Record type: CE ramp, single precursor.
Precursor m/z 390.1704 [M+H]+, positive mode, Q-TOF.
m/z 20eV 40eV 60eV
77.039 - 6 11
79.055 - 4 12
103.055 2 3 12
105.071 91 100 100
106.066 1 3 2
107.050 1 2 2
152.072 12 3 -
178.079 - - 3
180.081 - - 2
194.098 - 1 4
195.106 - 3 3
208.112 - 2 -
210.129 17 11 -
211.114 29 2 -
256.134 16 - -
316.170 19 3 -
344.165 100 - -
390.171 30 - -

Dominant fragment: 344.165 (C23H22NO2+) at low energy, 105.071 (C8H9+) at high energy.
Exercise: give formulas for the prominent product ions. 344.165 C23H22NO2+; 316.170 C22H22NO+; 256.134 C16H18NO2+; 211.114 C15H15O+; 210.129 C15H16N+; 152.072 C8H10NO2+; 105.071 C8H9+; 103.055 C8H7+. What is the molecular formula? C24H23NO4. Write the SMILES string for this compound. Cc1cccc(COc2cccc(CC(=O)Nc3cccc(CC(=O)O)c3)c2)c1.
